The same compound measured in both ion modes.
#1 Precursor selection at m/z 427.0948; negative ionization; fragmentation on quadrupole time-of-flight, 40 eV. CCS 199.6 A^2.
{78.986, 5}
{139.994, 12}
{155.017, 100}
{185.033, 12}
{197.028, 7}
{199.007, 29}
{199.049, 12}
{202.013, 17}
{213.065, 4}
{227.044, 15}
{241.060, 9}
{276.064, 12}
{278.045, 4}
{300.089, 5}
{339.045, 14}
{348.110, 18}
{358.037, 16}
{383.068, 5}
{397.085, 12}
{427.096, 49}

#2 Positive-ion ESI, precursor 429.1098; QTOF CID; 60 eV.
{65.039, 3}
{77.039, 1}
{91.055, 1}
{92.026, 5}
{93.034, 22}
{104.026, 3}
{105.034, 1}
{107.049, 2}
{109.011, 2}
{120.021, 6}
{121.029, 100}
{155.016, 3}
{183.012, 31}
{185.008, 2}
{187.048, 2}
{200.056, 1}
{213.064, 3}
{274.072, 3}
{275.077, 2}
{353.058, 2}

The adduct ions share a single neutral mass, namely 428.1021 from 427.0948 as [M-H]-; 428.1025 from 429.1098 as [M+H]+.
Question: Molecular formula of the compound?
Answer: C19H19F3N2O4S
Question: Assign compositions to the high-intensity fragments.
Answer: from the [M-H]- precursor, 276.064 C15H9F3NO-; 227.044 C10H6F3N2O-; 199.049 C9H6F3N2-; 155.017 C7H7O2S-; 139.994 C6H4O2S-
Question: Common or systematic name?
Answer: 4-methanesulfonyl-N-[2-(morpholin-4-yl)-5-(trifluoromethyl)phenyl]benzamide
Question: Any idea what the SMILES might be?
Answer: CS(=O)(=O)c1ccc(C(=O)Nc2cc(C(F)(F)F)ccc2N2CCOCC2)cc1
